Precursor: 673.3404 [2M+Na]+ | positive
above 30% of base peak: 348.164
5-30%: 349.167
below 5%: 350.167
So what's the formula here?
C14H23N5O4
How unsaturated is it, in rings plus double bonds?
6
Instrument:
Bruker timsTOF Pro 2
Energy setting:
20 eV
CCS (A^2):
241.4
